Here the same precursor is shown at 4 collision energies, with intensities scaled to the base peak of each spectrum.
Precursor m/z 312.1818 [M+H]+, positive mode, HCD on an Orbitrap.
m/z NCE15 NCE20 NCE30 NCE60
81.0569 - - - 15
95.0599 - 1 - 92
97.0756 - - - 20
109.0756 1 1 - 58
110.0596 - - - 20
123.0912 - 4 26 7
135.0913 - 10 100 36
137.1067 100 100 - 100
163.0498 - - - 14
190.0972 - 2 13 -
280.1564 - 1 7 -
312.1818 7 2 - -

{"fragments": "190.0972 C10H12N3O+, 137.1067 C8H13N2+, 135.0913 C8H11N2+, 123.0912 C7H11N2+, 109.0756 C6H9N2+, 97.0756 C5H9N2+, 95.0599 C5H7N2+", "formula": "C17H21N5O", "smiles": "CCCn1nc(C)cc1CN(C)C(=O)c1cn2ccccc2n1"}
